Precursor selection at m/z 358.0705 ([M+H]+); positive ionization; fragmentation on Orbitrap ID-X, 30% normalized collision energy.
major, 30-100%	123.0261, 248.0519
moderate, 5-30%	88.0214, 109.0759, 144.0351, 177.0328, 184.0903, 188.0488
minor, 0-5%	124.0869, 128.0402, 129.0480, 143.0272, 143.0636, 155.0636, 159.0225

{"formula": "C14H19N3O2S3", "smiles": "Cc1nc(S(=O)(=O)N2CCSC(c3cccs3)CC2)cn1C"}
